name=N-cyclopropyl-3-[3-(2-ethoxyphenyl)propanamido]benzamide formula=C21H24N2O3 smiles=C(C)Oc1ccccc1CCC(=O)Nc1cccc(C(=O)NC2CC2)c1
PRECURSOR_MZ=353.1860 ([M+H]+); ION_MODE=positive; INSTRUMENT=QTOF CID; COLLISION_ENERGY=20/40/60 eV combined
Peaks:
148.0764 100
120.0451 87
296.1290 76
177.1025 59
149.0604 49
107.0496 38
92.0502 36
91.0546 25
135.0809 23
121.0651 16
120.0813 13
105.0702 11
